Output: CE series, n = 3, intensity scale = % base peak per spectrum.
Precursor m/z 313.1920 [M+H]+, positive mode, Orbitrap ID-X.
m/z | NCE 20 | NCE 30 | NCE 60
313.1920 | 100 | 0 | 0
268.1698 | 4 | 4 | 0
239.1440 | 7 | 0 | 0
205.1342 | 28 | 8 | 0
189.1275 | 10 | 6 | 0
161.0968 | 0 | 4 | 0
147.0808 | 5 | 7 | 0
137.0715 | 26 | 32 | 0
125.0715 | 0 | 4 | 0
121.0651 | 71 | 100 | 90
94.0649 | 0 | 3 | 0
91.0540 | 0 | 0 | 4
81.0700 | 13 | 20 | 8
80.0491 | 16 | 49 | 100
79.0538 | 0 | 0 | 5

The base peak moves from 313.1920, C19H25N2O2+, at the lowest energy to 80.0491, C5H6N+, at the highest.
1. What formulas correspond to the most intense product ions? 205.1342 C12H17N2O+; 137.0715 C7H9N2O+; 121.0651 C8H9O+; 81.0700 C6H9+; 80.0491 C5H6N+
2. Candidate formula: C19H24N2O2
3. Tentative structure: COc1ccc(C2CCCCN(C(=O)Cn3cccc3)C2)cc1
